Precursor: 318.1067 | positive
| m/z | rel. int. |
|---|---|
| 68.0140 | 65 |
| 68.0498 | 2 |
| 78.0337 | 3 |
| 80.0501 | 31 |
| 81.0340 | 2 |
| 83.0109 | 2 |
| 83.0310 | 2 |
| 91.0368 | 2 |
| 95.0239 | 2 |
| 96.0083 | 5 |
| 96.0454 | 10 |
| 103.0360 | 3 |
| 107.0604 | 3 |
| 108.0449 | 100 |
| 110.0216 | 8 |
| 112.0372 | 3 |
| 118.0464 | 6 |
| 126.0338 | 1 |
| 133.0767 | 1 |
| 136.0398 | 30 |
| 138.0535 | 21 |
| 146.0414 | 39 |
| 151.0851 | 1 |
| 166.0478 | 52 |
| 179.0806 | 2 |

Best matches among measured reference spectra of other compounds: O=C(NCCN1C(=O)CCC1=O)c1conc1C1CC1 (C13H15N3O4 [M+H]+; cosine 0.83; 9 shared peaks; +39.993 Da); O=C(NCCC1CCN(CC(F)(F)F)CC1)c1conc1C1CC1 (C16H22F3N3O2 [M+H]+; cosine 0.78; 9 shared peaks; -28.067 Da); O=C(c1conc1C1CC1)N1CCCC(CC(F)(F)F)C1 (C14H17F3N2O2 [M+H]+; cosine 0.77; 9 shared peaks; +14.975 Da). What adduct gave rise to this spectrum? [M+H]+. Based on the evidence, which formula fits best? C13H14F3N3O3. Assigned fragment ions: 166.0478 C6H7F3NO+; 146.0414 C6H6F2NO+; 138.0535 C5H7F3N+; 136.0398 C7H6NO2+; 108.0449 C6H6NO+. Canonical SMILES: O=C(NC1CCN(CC(F)(F)F)C1=O)c1conc1C1CC1. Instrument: Bruker timsTOF Pro 2. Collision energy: 40 eV. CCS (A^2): 165.1.
